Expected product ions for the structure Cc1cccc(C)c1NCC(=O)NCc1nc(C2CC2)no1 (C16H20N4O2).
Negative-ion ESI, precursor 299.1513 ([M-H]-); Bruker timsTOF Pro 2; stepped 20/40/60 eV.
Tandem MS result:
strong (>30%): 99.0204 130.0666 [C9H8N-] 177.1029 [C10H13N2O-] 189.1037 [C11H13N2O-] 232.1090 299.1525 [C16H19N4O2-]
medium (5-30%): 73.0404 [C2H5N2O-] 98.0123 111.0190 [C4H3N2O2-] 132.0815 [C9H10N-] 214.0982 215.0821
Collision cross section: 179.9
